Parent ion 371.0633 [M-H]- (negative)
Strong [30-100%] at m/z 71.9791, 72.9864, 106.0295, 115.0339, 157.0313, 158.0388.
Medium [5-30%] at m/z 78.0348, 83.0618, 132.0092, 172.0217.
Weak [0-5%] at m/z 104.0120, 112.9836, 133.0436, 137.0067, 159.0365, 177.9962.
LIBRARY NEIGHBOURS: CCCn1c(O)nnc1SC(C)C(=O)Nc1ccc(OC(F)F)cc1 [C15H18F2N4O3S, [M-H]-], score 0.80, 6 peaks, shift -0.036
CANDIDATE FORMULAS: C14H14F2N4O4S (+0.5 ppm), C21H18Cl2O2 (+5.9 ppm), C12H14ClFN8OS (+5.9 ppm); 165 CHNOPSFCl formulas within 10 ppm
FORMULA: C14H14F2N4O4S
FRAGMENTS: 172.0217 C7H4F2NO2-; 132.0092 C7H2NO2-; 106.0295 C6H4NO-; 78.0348 C5H4N-
SMILES: CCCn1c(O)nnc1SCC(=O)Nc1ccc2c(c1)OC(F)(F)O2
INSTRUMENT: Bruker timsTOF Pro 2
COLLISION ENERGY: 60 eV
CCS: 183.0
